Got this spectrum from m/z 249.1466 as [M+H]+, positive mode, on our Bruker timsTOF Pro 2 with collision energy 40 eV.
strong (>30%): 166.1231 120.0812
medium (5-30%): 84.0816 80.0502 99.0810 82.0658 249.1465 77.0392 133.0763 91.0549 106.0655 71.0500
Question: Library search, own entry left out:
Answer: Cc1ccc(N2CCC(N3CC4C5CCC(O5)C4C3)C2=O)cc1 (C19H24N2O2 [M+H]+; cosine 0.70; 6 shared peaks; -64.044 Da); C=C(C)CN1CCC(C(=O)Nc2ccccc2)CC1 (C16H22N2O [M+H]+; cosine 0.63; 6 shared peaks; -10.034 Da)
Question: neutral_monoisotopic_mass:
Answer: 248.1386
Question: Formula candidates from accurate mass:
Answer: C11H16N6O (+3.1 ppm), C10H21ClN4O (-4.3 ppm), C15H20O3 (-7.7 ppm), C10H20N2O5 (+8.5 ppm); 11 CHNOPSFCl formulas within 10 ppm
Question: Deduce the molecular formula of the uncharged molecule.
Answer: C11H16N6O
Question: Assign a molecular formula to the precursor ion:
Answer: C11H17N6O+
Question: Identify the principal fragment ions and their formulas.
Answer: 99.0810 C6H11O+; 84.0816 C5H10N+; 80.0502 C5H6N+
Question: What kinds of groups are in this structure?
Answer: pyrrolidine
Question: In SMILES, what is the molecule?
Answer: CCOCC1CCN(c2ccc3nnnn3n2)C1
